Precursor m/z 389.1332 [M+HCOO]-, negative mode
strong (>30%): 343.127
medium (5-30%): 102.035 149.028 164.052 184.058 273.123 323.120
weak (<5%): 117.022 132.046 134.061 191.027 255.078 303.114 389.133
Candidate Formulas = C16H19F3N2O3 (+0.6 ppm), C14H21F5N2S (+1.3 ppm), C11H22F2N4O4S (+5.9 ppm), C11H26ClN4O4P (-8.8 ppm); 71 CHNOPSFCl formulas within 10 ppm
Formula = C16H19F3N2O3
Fragments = 343.127 C16H18F3N2O3-, 323.120 C16H17F2N2O3-, 273.123 C15H17N2O3-, 184.058 C9H8F2NO-, 164.052 C9H7FNO-
Neutral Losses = CH2O2 (formic acid from the adduct) to 343.127
Rdbe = 7
Smiles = COc1ccc(C(NC(=O)NC2CC3CCC2O3)C(F)(F)F)cc1
Instrument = Bruker timsTOF Pro 2
Collision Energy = stepped 20/40/60 eV
Ccs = 188.3
